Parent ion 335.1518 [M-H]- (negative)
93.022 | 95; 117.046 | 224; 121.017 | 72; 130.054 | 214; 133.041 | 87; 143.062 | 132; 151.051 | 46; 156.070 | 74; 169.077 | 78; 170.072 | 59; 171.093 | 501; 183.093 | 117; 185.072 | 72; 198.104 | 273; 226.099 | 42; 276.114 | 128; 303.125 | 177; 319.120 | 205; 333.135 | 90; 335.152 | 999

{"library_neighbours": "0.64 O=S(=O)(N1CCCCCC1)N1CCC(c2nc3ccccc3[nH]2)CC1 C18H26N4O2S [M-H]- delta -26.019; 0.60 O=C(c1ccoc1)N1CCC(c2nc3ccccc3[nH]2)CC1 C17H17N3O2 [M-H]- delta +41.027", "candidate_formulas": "C19H20N4O2 (+1.3 ppm), C11H24N6O4S (+3.3 ppm), C17H30Cl2O2 (-9.5 ppm); 45 CHNOPSFCl formulas within 10 ppm", "formula": "C19H20N4O2", "fragments": "319.120 C18H15N4O2-; 198.104 C12H12N3-; 171.093 C11H11N2-; 130.054 C8H6N2-; 117.046 C7H5N2-", "smiles": "COc1ccc(C(=O)N2CCCC(c3nc4ccccc4[nH]3)C2)cn1", "instrument": "Bruker timsTOF Pro 2", "collision_energy": "40 eV", "ccs": "183.4"}
